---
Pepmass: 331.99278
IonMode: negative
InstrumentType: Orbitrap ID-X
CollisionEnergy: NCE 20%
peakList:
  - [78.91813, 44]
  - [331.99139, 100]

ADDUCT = [M-H]-
FORMULA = C15H12BrNO3
SMILES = O=C(NCc1ccc2c(c1)OCO2)c1cccc(Br)c1
NAME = N-(1,3-benzodioxol-5-ylmethyl)-3-bromobenzamide
